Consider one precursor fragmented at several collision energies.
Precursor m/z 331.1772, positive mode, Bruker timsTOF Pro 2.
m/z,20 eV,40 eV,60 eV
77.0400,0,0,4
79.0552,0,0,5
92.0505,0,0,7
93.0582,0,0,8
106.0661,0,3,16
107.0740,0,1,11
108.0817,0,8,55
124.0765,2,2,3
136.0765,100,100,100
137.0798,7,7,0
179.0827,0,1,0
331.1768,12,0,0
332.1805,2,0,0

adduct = [M+H]+
fragments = 136.0765 C8H10NO+, 108.0817 C7H10N+, 107.0740 C7H9N+, 106.0661 C7H8N+
formula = C17H22N4O3
smiles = n1(C)c(C)ccc(CNC(=O)c2n[nH]c3c2CC(C)OC3C)c1=O
